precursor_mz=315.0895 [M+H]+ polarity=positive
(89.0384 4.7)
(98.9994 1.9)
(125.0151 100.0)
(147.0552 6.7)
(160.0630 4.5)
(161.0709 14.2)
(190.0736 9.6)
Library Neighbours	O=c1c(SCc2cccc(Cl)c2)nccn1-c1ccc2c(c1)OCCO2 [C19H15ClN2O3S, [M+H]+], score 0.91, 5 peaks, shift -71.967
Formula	C17H15ClN2O2
Fragments	190.0736 C10H10N2O2+; 161.0709 C9H9N2O+; 160.0630 C9H8N2O+; 147.0552 C8H7N2O+; 125.0151 C7H6Cl+; 89.0384 C7H5+
Smiles	COc1cc(N)c2nc(OCc3cccc(Cl)c3)ccc2c1
Instrument	Orbitrap ID-X
Collision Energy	60% (normalized)
